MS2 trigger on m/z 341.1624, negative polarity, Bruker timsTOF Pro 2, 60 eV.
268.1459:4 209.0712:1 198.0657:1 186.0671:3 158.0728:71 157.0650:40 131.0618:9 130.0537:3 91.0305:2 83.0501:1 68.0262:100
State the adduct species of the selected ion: [M-H]-. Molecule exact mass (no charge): 342.1692. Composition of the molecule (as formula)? C18H22N4O3. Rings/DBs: 10. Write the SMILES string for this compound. Cc1cc(C(=O)N2CCCC(CC(=O)O)CC2)ccc1-n1cncn1.
